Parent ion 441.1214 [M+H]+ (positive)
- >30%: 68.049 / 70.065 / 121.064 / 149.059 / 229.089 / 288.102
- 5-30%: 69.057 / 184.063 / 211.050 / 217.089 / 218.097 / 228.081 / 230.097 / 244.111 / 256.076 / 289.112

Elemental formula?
C23H21ClN2O5
Fragment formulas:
288.102 C19H14NO2+, 229.089 C17H11N+, 218.097 C16H12N+, 149.059 C9H9O2+, 121.064 C8H9O+
Classification:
Alkaloids and derivatives / Harmala alkaloids
Deduced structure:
COC(=O)c1ccc(C2c3[nH]c4ccccc4c3CC(C(=O)OC)N2C(=O)CCl)cc1
Title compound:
RSL3
Instrument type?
Orbitrap ID-X
Which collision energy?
60% (normalized)
